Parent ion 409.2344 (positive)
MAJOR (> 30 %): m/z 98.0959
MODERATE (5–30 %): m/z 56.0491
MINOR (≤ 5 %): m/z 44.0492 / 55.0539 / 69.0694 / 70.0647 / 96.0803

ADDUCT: [M+H]+
CANDIDATE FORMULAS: C22H28N6O2 (-0.6 ppm), C19H34F6S (-3.5 ppm), C11H31ClF2N10O2 (-4.1 ppm), C30H29F (+4.4 ppm); 39 CHNOPSFCl formulas within 5 ppm
FORMULA: C22H28N6O2
GROUPS: amide; tertiary amine; benzene ring; piperidine; pyrrolidine; imidazole
SMILES: CC(=O)N1CCC(c2nc(-c3ccc4c(c3)ncn4CCN3CCCC3)no2)CC1
NAME: 1-[4-(3-{1-[2-(PYRROLIDIN-1-YL)ETHYL]-1H-1,3-BENZODIAZOL-5-YL}-1,2,4-OXADIAZOL-5-YL)PIPERIDIN-1-YL]ETHAN-1-ONE
INSTRUMENT: Orbitrap ID-X
COLLISION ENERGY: 60% (normalized)
